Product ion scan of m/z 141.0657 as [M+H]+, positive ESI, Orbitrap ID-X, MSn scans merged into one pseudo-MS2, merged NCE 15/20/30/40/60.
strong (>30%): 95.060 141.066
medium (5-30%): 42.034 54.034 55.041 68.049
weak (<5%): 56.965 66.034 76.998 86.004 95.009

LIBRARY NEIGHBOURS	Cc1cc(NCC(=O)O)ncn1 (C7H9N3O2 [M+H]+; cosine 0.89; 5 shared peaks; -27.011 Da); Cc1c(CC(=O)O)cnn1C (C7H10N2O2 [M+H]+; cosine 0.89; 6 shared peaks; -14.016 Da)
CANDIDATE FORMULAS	C6H8N2O2 (-1.1 ppm)
FORMULA	C6H8N2O2
FRAGMENTS	95.060 C5H7N2+
GROUPS	carboxylic acid; pyrazole
SMILES	n1(C)cc(CC(=O)O)cn1
